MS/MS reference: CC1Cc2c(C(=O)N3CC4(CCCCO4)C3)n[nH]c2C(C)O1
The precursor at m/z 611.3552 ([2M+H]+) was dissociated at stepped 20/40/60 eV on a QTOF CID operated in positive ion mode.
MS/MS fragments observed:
mass_to_charge:128.109; RelativeIntensity:3 | mass_to_charge:179.082; RelativeIntensity:22; assignment:C9H11N2O2+ | mass_to_charge:306.182; RelativeIntensity:100; assignment:C16H24N3O3+
CCS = 260.7
